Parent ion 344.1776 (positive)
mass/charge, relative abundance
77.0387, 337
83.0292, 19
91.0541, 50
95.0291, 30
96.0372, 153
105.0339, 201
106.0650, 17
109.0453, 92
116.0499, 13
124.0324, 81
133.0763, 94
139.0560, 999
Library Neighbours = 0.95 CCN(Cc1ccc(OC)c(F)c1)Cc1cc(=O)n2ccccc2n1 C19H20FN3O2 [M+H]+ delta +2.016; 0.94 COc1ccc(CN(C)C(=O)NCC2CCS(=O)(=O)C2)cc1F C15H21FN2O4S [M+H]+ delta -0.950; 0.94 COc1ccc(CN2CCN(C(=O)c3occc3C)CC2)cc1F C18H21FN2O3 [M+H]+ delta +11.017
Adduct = [M+H]+
Formula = C19H22FN3O2
Fragments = 139.0560 C8H8FO+, 133.0763 C8H9N2+, 105.0339 C7H5O+, 96.0372 C6H5F+, 77.0387 C6H5+
Diagnostic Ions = 109.0453 = fluorobenzyl; 91.0541 = benzyl/tropylium; 77.0387 = phenyl
Smiles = CCNC(=O)N1CCc2ccc(NCc3ccc(OC)c(F)c3)cc21
Instrument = Bruker timsTOF Pro 2
Collision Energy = 60 eV
Ccs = 183.2
